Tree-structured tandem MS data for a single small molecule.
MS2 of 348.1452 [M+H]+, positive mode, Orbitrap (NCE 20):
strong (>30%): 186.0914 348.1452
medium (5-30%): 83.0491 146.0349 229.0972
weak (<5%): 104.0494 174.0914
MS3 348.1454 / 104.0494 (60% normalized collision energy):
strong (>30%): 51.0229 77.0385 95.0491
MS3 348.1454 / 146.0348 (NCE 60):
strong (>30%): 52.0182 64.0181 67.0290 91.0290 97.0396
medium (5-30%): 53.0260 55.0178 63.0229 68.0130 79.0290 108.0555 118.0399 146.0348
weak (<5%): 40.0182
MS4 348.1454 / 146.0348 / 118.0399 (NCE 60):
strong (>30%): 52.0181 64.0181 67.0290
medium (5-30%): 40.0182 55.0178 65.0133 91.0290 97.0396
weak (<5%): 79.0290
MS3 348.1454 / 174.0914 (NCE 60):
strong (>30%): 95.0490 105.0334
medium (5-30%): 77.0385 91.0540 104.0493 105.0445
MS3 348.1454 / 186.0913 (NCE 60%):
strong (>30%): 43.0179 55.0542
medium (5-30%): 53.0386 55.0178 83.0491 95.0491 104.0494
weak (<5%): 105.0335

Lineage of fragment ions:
C19H18N5O2+, minus C12H14N2O gives C7H4N3O+, minus CO gives C6H4N3+
C19H18N5O2+, minus C8H6N4O gives C11H12NO+
C19H18N5O2+, minus C7H6N4O gives C12H12NO+
Formula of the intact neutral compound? C19H17N5O2. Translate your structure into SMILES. Cc1oc(-c2ccccc2)nc1CCNC(=O)c1cnn2ccncc12.
